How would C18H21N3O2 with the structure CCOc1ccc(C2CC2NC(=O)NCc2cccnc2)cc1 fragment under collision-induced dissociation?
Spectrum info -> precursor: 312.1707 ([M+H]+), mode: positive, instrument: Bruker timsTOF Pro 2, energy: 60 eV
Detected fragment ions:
- LARGE, above 30% of base peak: 93.0580,135.0560
- MEDIUM, 5-30%: 80.0503,92.0502,105.0705,107.0499,107.0610
- SMALL, below 5%: 77.0394,103.0552,115.0548,131.0498,133.0646
